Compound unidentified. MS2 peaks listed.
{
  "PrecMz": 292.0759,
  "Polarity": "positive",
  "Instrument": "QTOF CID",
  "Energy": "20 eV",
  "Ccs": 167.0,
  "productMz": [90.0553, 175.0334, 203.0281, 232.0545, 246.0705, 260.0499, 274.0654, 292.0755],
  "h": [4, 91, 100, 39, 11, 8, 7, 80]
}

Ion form [M+H]+; neutral M computed as 292.0759 - 1.0073 = 291.0686.
Formula: C13H13N3O3S, +3.0 ppm, RDBE 9 (one of 49 candidates at 10 ppm).
Identify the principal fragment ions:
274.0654 C13H12N3O2S+, loss of water (H2O)
260.0499 C12H10N3O2S+, loss of methanol (CH4O)
246.0705 C12H12N3OS+, loss of formic acid (or H2O + CO) (CH2O2)
232.0545 C11H10N3OS+, loss of C2H4O2
203.0281 C10H7N2OS+, loss of C3H7NO2
175.0334 C9H7N2S+, loss of C4H7NO3
90.0553 C3H8NO2+, loss of C10H6N2OS
Proposed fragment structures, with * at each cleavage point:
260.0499 *C(=O)CNC(=O)Cc1csc(-c2cccnc2)n1
232.0545 *CNC(=O)Cc1csc(-c2cccnc2)n1
203.0281 *C(=O)Cc1csc(-c2cccnc2)n1
175.0334 *Cc1csc(-c2cccnc2)n1
Our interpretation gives methyl 2-{2-[2-(pyridin-3-yl)-1,3-thiazol-4-yl]acetamido}acetate (C13H13N3O3S): COC(=O)CNC(=O)Cc1csc(-c2cccnc2)n1
